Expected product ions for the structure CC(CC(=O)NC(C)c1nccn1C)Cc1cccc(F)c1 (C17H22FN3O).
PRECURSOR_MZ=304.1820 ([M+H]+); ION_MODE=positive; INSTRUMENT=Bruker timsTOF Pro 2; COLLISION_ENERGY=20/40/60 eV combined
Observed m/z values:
[81.045,3]
[83.061,3]
[109.045,10]
[109.077,100]
[126.103,6]
[304.182,32]
Ion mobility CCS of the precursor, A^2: 165.8
